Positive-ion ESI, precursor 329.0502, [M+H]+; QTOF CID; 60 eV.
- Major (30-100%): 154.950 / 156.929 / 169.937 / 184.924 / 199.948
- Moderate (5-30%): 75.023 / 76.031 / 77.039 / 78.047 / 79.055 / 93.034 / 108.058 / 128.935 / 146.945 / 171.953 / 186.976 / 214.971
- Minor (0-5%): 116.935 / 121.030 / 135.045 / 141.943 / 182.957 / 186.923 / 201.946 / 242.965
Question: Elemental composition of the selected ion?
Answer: C13H18BrN2O3+
Question: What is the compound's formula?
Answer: C13H17BrN2O3
Question: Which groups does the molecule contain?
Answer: amide; methoxy; primary amine; benzene ring; pyrrolidine; aryl bromide
Question: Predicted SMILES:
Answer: COc1cc(C(=O)N2CCC(N)C2)cc(OC)c1Br
Question: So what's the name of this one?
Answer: (3R)-1-(4-bromo-3,5-dimethoxybenzoyl)pyrrolidin-3-amine
